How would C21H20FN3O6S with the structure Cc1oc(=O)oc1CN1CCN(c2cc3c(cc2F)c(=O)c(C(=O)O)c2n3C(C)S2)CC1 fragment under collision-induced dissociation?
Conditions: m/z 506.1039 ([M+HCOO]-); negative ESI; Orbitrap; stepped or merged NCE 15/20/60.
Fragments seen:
strong (>30%): 247.0337 416.1080 [C20H19FN3O4S-] 460.0990 [C21H19FN3O6S-]
medium (5-30%): 44.9978 [CHO2-] 221.0183 261.0494 276.0602 302.0758 304.0915 346.1020 356.1044 506.1064
